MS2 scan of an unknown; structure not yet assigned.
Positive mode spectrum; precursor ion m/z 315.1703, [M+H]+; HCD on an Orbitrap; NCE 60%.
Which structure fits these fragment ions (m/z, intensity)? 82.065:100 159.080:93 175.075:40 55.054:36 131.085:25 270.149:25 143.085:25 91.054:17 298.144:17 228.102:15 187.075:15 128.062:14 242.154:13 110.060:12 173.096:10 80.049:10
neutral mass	314.1630
precursor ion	C18H23N2O3+
fragments	175.075 C11H11O2+; 159.080 C11H11O+; 131.085 C10H11+; 82.065 C5H8N+; 55.054 C4H7+
formula	C18H22N2O3
rdbe	9
class	Phenylpropanoids and polyketides / Coumarins and derivatives
groups	amide, tertiary amine, benzene ring, piperidine
smiles	Cc1ccc2c(CN3CCC(C(N)=O)CC3)cc(=O)oc2c1C
name	1-[(7,8-dimethyl-2-oxochromen-4-yl)methyl]piperidine-4-carboxamide
